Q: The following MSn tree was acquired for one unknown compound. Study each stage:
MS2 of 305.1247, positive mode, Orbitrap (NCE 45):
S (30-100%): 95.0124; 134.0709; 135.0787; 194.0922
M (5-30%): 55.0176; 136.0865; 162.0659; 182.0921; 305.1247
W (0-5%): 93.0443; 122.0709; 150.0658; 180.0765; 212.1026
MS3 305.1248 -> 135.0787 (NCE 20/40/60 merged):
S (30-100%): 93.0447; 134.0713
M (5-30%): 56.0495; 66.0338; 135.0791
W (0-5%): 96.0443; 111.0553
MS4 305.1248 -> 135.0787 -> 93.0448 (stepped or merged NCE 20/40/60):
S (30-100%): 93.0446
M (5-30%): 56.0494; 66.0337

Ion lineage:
C14H17N4O4+ -(C7H8NO4)-> C7H9N3+ -(C2H4N)-> C5H5N2+
Adduct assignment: [M+H]+
Which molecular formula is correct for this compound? C14H16N4O4
Propose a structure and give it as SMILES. COC(=O)C1CCc2nnc(CNC(=O)c3ccco3)n2C1
